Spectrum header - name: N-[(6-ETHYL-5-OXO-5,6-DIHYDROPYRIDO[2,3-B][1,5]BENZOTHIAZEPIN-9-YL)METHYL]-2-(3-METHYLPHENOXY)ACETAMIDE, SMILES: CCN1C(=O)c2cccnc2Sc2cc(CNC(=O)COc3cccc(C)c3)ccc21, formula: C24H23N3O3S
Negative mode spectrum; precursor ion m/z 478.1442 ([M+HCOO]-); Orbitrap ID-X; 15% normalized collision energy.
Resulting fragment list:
(44.9976,1.000); (107.0496,0.089); (432.1379,0.462)
